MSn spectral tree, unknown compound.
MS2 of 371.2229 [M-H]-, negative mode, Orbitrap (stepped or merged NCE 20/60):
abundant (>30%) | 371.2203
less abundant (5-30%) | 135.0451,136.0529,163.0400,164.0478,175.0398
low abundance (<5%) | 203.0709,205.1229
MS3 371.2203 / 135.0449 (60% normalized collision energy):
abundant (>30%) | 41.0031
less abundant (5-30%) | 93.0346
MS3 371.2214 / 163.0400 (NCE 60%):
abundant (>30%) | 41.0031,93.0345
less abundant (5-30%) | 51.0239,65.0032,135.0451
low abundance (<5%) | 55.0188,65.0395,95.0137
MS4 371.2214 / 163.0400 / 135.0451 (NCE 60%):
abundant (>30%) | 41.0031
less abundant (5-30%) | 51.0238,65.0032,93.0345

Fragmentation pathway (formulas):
C23H31O4-, minus C15H24O2 gives C8H7O2-
C23H31O4-, minus C14H24O gives C9H7O3-, minus CO gives C8H7O2-
Question: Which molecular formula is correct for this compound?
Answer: C23H32O4
Question: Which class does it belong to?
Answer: Organic oxygen compounds > Organooxygen compounds > Carbonyl compounds
Question: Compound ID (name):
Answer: LL-Z1272.Episilon
Question: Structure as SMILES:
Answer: CC(=CCc1c(O)cc(C)c(C=O)c1O)CCC1(C)C(C)CCC(=O)C1C
